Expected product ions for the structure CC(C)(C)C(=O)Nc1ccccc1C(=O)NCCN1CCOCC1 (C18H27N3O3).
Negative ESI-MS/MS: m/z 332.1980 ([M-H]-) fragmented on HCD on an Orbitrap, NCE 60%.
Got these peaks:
strong (>30%): 176.1084 [C11H14NO-]
medium (5-30%): 92.0504 [C6H6N-] 101.0608 201.1038 [C12H13N2O-]
weak (<5%): 41.9983 [CNO-] 83.0500 [C5H7O-] 120.0454 [C7H6NO-] 332.1998 [C18H26N3O3-]
